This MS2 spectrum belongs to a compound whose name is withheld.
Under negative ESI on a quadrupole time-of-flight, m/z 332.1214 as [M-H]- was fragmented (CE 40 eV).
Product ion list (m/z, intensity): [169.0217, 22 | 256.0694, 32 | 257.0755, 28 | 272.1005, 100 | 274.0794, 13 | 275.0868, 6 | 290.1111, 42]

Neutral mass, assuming [M-H]-: 332.1214 + 1.0073 = 333.1287 Da.
Neutral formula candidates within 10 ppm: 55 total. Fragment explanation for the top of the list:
C17H17F2N3O2 -0.6 ppm, 100%
C11H19N5O7 +0.7 ppm, 100%
C12H15N9O3 -3.3 ppm, 100%
C10H23NO11 +4.7 ppm, 100%
No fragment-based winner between C17H17F2N3O2 and C11H19N5O7; C17H17F2N3O2 is assigned (-0.6 ppm, RDBE 10).
Observed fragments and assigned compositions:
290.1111 C15H14F2N3O-, loss of ketene (C2H2O)
274.0794 C14H10F2N3O-, loss of C3H6O
272.1005 C15H12F2N3-, loss of C2H4O2
257.0755 C14H10FN2O2-, loss of C3H6FN
256.0694 C14H8F2N3-, loss of C3H8O2
169.0217 C7H3F2N2O-, loss of C10H13NO
The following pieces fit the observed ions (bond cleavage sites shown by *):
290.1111 *Nc1cc(F)c(F)cc1NC(=O)c1cccc(N(C)C)c1
Verdict: CC(=O)Nc1cc(F)c(F)cc1NC(=O)c1cccc(N(C)C)c1 (formula C17H17F2N3O2).
